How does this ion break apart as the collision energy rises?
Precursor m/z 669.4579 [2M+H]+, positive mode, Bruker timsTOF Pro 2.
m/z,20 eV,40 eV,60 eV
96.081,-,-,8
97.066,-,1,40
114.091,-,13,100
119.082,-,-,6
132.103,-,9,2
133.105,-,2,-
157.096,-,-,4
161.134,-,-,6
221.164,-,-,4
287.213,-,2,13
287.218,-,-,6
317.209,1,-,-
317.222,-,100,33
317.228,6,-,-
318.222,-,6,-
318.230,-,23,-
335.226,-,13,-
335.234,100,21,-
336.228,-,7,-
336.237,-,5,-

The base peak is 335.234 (C19H31N2O3+) when the collision energy is low and 114.091 (C6H12NO+) when it is high.
Q: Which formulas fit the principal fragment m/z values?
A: 335.234 C19H31N2O3+; 317.222 C19H29N2O2+; 287.213 C18H27N2O+; 114.091 C6H12NO+; 97.066 C6H9O+
Q: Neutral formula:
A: C19H30N2O3
Q: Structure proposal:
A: C1COCCC1(O)CNC(=O)NCC(C)(C)c1ccc(CC)cc1
